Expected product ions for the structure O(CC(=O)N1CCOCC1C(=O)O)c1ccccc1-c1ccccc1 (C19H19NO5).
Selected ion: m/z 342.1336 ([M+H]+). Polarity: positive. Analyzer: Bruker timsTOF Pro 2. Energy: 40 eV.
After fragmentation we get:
{(86.0610,12) = C4H8NO+,(98.0609,3) = C5H8NO+,(115.0553,4),(116.0715,8) = C5H10NO2+,(127.0547,2),(127.0634,5) = C6H9NO2+,(129.0709,4),(144.0664,3) = C6H10NO3+,(153.0709,15) = C12H9+,(154.0776,8) = C12H10+,(155.0862,100) = C12H11+,(165.0707,56) = C13H9+,(181.0657,4) = C13H9O+,(183.0812,23) = C13H11O+,(193.0770,3)}
Collision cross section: 177.5
